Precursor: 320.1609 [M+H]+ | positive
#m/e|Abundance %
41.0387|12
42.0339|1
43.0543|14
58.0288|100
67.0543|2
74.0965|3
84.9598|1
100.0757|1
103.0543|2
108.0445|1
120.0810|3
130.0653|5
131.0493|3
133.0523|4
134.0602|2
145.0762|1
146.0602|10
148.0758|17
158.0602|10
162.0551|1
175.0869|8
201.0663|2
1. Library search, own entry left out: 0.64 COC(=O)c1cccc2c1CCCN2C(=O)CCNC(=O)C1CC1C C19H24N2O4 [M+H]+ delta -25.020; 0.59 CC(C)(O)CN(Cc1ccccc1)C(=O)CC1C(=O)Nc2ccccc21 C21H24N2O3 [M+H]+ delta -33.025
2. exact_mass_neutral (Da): 319.1532
3. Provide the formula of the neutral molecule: C16H21N3O4
4. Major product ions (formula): 175.0869 C10H11N2O+, 158.0602 C10H8NO+, 148.0758 C9H10NO+, 146.0602 C9H8NO+, 130.0653 C9H8N+, 58.0288 C2H4NO+, 43.0543 C3H7+, 41.0387 C3H5+
5. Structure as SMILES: CC(C)N(C)C(=O)NC(Cc1c[nH]c2ccc(O)cc12)C(=O)O
6. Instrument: Orbitrap ID-X
7. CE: 60% (normalized)
